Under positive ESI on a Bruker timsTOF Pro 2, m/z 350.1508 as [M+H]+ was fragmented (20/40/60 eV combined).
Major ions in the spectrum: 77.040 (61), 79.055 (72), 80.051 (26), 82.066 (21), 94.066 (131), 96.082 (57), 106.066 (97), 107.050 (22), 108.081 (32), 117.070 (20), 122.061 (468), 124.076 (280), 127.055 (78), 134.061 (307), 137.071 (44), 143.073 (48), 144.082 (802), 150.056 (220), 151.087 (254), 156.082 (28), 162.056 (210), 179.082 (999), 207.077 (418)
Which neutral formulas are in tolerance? C20H19N3O3 (+2.5 ppm), C10H17F2N9O3 (+3.7 ppm), C13H26ClF2NO5 (-9.3 ppm); 65 CHNOPSFCl formulas within 10 ppm
What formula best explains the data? C20H19N3O3
Output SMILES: O=C(CNC(=O)c1noc2c1CCCC2)Nc1cccc2ccccc12
